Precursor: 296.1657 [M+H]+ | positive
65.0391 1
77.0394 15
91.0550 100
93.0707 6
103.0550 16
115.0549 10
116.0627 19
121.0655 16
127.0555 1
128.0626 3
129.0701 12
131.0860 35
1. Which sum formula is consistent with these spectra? C19H21NO2
2. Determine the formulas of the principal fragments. 131.0860 C10H11+, 116.0627 C9H8+, 91.0550 C7H7+
3. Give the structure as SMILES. CC(C(=O)NC1CCCc2ccccc21)c1cccc(O)c1
4. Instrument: Bruker timsTOF Pro 2
5. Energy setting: 60 eV
